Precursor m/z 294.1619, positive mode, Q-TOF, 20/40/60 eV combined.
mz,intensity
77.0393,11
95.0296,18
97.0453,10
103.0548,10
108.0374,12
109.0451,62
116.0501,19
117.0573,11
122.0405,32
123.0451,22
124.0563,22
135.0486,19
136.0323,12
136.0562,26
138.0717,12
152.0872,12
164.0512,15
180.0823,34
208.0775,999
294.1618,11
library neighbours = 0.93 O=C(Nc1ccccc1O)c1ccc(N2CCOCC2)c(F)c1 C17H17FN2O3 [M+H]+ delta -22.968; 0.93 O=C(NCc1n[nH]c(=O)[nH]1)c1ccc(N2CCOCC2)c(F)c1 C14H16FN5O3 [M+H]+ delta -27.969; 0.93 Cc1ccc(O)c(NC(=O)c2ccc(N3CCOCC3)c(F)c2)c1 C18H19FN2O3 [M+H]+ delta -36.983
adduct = [M+H]+
formula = C15H20FN3O2
diagnostic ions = 109.0451 = fluorobenzyl
smiles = O=C(c1ccc(N2CCOCC2)c(F)c1)N1CCNCC1
